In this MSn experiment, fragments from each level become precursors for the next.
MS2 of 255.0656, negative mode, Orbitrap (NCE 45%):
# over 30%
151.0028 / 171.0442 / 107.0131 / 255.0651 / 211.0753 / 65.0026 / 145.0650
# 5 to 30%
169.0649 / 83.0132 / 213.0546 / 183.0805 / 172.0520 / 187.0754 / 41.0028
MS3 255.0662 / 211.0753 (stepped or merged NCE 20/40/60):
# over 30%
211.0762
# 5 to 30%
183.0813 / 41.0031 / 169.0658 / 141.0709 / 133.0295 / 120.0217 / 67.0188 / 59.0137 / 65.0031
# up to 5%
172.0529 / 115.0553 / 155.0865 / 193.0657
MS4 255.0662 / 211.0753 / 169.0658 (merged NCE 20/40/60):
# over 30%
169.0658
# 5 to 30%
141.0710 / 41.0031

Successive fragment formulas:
C15H11O4-, minus CO2 gives C14H11O2-, minus C2H2O gives C12H9O-
- What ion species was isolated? [M-H]-
- Neutral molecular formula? C15H12O4
- Canonical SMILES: O=C(C=Cc1ccccc1)c1c(O)cc(O)cc1O
- Name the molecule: Pinocembrin chalcone
